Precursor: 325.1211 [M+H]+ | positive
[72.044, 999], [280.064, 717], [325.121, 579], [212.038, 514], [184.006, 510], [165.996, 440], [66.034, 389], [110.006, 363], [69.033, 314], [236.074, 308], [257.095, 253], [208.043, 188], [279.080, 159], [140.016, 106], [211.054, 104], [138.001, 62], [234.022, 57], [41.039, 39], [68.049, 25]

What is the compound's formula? C15H20N2O4S
Fragment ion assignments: 280.064 C13H14NO4S+, 212.038 C9H10NO3S+, 72.044 C3H6NO+
Unsaturation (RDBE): 7
Which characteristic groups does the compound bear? ester; amide; thiophene
Please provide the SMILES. s1c(NC(=O)C2CC2)c(C(=O)OCC)c(C)c1C(=O)N(C)C
Which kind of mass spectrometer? Orbitrap ID-X, MSn scans merged into one pseudo-MS2
CE: NCE 20/30/40/60 merged
